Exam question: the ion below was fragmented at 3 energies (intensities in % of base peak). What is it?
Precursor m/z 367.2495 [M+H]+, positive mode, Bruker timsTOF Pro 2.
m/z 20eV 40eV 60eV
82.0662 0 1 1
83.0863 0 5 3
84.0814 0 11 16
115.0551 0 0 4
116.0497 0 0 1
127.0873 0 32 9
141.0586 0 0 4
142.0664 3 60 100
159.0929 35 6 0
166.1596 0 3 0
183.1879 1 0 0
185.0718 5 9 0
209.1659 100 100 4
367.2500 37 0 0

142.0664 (C10H8N+) becomes the base peak at high energy, while 209.1659 (C12H21N2O+) holds that role at low energy.
- Which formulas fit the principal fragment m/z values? 209.1659 C12H21N2O+; 159.0929 C10H11N2+; 142.0664 C10H8N+; 127.0873 C6H11N2O+; 84.0814 C5H10N+
- Empirical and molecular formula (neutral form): C22H30N4O
- In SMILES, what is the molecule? O=C(NCc1cccc2cccnc12)NC1CCN(C2CCCCC2)CC1
